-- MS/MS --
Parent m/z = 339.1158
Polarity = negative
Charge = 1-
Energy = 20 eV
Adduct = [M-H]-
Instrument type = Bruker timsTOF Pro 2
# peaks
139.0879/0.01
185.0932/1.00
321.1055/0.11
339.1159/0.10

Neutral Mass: 340.1235
Candidate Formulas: C16H18F2N2O4 (-1.1 ppm), C12H25N2O5PS (+2.6 ppm), C18H22ClFO3 (-3.2 ppm), C19H20N2O2S (-4.3 ppm), C13H22ClFN2O5 (+8.7 ppm); 71 CHNOPSFCl formulas within 10 ppm
Formula: C16H18F2N2O4
Fragments: 321.1055 C16H15F2N2O3-; 185.0932 C8H13N2O3-
Groups: carboxylic acid; amide; benzene ring; piperidine; aryl fluoride
Smiles: CNC(=O)C1CCC(C(=O)O)N(C(=O)Cc2cccc(F)c2F)C1
